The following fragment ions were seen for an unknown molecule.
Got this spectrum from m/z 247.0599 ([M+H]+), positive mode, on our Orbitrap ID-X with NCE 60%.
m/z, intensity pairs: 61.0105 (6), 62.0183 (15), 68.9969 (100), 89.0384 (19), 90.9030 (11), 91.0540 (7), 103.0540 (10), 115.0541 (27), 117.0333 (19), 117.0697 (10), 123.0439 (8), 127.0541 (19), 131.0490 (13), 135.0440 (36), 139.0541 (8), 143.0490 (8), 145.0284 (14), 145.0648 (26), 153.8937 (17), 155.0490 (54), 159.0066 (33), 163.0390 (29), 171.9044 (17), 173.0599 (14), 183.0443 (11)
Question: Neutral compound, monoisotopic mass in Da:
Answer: 246.0528
Question: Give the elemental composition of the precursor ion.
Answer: C13H11O5+
Question: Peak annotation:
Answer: 183.0443 C12H7O2+; 135.0440 C8H7O2+; 123.0439 C7H7O2+; 117.0333 C8H5O+; 103.0540 C8H7+; 91.0540 C7H7+; 89.0384 C7H5+
Question: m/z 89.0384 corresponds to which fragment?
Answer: C7H5+
Question: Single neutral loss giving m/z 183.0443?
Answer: CH4O3
Question: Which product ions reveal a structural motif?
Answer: 91.0540 = benzyl/tropylium
Question: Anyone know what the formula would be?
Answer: C13H10O5
Question: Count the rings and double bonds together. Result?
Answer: 9
Question: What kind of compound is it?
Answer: Phenols / Benzenediols
Question: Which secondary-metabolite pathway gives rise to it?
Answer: Shikimates and Phenylpropanoids > Styrylpyrones > Kavalactones and derivatives
Question: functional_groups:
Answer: phenol, benzene ring
Question: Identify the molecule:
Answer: hispidin
Question: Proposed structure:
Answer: c1(O)cc(C=Cc2ccc(O)c(O)c2)oc(=O)c1
